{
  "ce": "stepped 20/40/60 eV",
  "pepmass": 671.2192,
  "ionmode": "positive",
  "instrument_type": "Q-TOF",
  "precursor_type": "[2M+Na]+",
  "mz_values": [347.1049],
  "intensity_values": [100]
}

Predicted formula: C15H20N2O4S
